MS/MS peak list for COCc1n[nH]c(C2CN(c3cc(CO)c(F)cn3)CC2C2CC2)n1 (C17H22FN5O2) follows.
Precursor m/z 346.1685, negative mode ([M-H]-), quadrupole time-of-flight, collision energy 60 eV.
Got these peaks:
medium:
91.0311,95.0498,96.0555,106.0669,108.0569,116.0506,120.0556,160.0875,161.0957,162.0474,162.1035,203.0991,210.1019
large:
111.0368,123.0356,146.0720,213.0459,230.1101,282.1167,285.1401
CCS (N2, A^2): 182.8
